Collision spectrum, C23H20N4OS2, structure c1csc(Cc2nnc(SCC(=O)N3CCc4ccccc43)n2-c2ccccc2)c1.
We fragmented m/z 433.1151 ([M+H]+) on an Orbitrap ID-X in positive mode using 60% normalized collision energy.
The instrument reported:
ProductMz Rel. Int. label
=============================
97.0103   100       C5H5S+
151.0321  18
314.0419  9         C15H12N3OS2+
132.0804  9         C9H10N+
123.0259  6
109.0103  6
202.0432  5         C10H8N3S+
286.0470  3         C14H12N3S2+
119.0726  3         C8H9N+
242.0746  2         C13H12N3S+
